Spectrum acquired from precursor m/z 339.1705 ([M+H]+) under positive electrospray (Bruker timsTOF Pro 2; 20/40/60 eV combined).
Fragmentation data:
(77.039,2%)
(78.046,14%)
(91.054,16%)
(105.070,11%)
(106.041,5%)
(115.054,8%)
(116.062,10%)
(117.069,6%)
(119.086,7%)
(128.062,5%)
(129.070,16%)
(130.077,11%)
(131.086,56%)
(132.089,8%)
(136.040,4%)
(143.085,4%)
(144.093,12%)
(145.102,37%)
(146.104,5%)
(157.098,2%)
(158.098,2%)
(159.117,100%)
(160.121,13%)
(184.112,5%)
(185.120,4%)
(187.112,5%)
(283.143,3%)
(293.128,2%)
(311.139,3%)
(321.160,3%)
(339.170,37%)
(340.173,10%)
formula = C20H22N2O3
smiles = Cc1cc(C)cc(C2(C(=O)NCc3ccc([N+](=O)[O-])cc3)CCC2)c1
